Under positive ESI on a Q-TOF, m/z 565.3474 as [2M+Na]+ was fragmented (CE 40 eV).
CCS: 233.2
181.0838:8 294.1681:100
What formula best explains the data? C14H25NO4. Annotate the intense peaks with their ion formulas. 294.1681 C14H25NNaO4+. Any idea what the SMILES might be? C1(CCC(=O)NC(C(=O)O)C(C)(C)C)CCC(C)O1. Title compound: 3,3-dimethyl-2-[3-(5-methyloxolan-2-yl)propanamido]butanoic acid.
